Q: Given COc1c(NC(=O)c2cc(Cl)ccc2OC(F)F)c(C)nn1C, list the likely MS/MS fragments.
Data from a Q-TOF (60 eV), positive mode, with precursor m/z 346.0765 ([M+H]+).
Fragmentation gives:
204.987  19 | 154.990  69 | 150.010  7 | 137.058  7 | 128.991  100 | 126.995  13 | 108.984  17 | 99.000  13 |
72.045  10
CCS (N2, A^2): 176.1
